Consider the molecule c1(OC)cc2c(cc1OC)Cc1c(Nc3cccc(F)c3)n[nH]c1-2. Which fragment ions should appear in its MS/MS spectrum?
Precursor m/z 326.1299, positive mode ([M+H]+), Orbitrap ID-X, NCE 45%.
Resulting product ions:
[122.0401, 25]
[146.0601, 25]
[161.0711, 49]
[175.0632, 40]
[176.0710, 26]
[189.0661, 78]
[190.0735, 54]
[190.0875, 42]
[201.0663, 38] C11H9N2O2+
[205.0976, 100]
[310.0995, 93] C17H13FN3O2+
[326.1306, 48] C18H17FN3O2+
